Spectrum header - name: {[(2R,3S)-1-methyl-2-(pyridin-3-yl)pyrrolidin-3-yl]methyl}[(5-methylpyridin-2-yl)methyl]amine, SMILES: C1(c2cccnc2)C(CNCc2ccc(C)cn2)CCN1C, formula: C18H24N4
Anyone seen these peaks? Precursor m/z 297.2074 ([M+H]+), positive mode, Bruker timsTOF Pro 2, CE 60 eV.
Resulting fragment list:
> 30 %: m/z 106.0654 [C7H8N+]
5–30 %: m/z 77.0388 [C6H5+]; 79.0544 [C6H7+]; 117.0580 [C8H7N+]; 130.0659 [C9H8N+]
≤ 5 %: m/z 92.0502 [C6H6N+]; 94.0646 [C6H8N+]; 96.0820 [C6H10N+]; 120.0803 [C8H10N+]; 131.0738 [C9H9N+]; 132.0815 [C9H10N+]; 135.0938 [C8H11N2+]
CCS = 169.1
